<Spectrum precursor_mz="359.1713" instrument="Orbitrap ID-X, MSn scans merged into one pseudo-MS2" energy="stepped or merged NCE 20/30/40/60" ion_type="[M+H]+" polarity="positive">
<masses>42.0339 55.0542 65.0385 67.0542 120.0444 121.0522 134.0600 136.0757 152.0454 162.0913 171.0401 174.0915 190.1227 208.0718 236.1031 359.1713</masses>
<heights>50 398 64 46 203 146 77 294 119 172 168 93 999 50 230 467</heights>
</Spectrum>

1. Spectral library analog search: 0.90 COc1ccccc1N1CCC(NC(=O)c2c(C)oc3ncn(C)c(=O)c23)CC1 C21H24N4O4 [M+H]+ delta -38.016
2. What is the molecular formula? C18H22N4O4
3. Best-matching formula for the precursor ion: C18H23N4O4+
4. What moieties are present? amide, methoxy, aniline nitrogen, benzene ring, piperidine, pyrimidine
5. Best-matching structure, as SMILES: COc1ccccc1N1CCC(NC(=O)c2cn(C)c(=O)[nH]c2=O)CC1
